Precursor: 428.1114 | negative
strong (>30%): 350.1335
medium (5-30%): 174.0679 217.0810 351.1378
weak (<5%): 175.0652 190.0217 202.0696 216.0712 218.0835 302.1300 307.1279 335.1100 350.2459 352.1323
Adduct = [M-H]-
Neutral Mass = 429.1181
Candidate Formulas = C21H23N3O3S2 (+1.4 ppm), C12H23F4N3O7S (-1.4 ppm), C18H19N7O4S (-7.6 ppm), C11H25F2N3O10S (-9.8 ppm), C13H28ClF3N3O3PS (-10.0 ppm); 219 CHNOPSFCl formulas within 10 ppm
Formula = C21H23N3O3S2
Smiles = CC(C)c1ccc(-c2csc(NC(=O)c3ccccc3N(C)S(C)(=O)=O)n2)cc1
Name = 2-(N-methylmethanesulfonamido)-N-{4-[4-(propan-2-yl)phenyl]-1,3-thiazol-2-yl}benzamide
Instrument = Bruker timsTOF Pro 2
Collision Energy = 40 eV
Ccs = 209.8
